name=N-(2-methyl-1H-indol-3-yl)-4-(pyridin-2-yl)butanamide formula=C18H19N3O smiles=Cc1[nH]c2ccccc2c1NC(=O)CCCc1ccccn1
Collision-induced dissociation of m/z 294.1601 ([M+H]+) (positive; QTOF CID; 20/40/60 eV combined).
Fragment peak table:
strong (>30%): 120.082 148.077
medium (5-30%): 92.050 130.066 183.092 276.150 294.160
weak (<5%): 78.035 118.066
Ion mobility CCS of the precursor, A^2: 172.4
